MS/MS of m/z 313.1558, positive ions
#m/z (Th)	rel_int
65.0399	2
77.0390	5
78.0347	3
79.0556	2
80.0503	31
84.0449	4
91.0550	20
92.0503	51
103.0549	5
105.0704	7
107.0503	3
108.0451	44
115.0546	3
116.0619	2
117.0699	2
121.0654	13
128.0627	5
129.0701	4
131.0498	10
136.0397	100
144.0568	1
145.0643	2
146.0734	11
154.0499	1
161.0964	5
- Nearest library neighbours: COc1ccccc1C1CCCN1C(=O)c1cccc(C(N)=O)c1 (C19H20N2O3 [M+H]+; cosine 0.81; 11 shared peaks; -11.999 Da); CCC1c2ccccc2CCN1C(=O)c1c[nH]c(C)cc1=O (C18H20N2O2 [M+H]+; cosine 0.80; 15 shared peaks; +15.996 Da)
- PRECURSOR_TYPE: [M+H]+
- MONOISOTOPIC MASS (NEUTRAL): 312.1474
- What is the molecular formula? C18H20N2O3
- Main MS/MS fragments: 146.0734 C10H10O+, 136.0397 C7H6NO2+, 131.0498 C9H7O+, 121.0654 C8H9O+, 108.0451 C6H6NO+, 92.0503 C6H6N+, 91.0550 C7H7+, 80.0503 C5H6N+
- Any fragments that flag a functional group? 91.0550 = benzyl/tropylium; 77.0390 = phenyl
- Functional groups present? amide, methoxy, benzene ring, pyridine, pyrrolidine
- SMILES: COc1ccccc1C1CCN(C(=O)c2cncc(C)c2O)C1
- MS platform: Bruker timsTOF Pro 2
- Which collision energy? 60 eV
- Collision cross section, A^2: 178.2
